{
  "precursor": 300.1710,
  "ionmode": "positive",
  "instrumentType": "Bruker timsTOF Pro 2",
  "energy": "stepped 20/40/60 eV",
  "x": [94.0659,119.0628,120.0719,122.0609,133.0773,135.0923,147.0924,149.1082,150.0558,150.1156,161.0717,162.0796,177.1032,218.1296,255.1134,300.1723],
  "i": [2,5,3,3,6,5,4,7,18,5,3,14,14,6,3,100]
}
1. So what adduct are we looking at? [M+H]+
2. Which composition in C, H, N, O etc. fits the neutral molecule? C17H21N3O2
3. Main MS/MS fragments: 177.1032 C10H13N2O+; 162.0796 C9H10N2O+; 150.0558 C8H8NO2+
4. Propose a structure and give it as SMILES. CN(C)c1ccccc1N(C)C(=O)c1coc(CC2CC2)n1
